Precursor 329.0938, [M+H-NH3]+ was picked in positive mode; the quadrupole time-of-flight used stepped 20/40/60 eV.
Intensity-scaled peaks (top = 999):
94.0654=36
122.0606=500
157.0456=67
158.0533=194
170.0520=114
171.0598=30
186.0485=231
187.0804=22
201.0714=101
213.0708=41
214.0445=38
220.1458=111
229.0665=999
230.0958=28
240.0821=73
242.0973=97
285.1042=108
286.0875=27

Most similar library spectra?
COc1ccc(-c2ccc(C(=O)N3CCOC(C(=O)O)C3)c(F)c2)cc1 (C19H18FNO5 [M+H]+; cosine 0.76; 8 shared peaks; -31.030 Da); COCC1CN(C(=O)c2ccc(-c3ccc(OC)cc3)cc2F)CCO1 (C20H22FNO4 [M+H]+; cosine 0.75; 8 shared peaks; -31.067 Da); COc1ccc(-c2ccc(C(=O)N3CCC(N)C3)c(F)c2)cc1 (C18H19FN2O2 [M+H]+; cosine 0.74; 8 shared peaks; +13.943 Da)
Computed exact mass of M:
345.1125
Which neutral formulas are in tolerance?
C9H18ClF2N7O3 (+0.9 ppm), C17H16FN3O4 (+1.7 ppm), C13H23F3NO2PS (-2.5 ppm); 74 CHNOPSFCl formulas within 10 ppm
What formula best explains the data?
C17H16FN3O4
Does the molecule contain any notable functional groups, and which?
amide, methoxy, benzene ring, aryl fluoride
Substance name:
2-({3-fluoro-4'-methoxy-[1,1'-biphenyl]-4-yl}formamido)propanediamide
Assigned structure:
COc1ccc(-c2ccc(C(=O)NC(C(N)=O)C(N)=O)c(F)c2)cc1
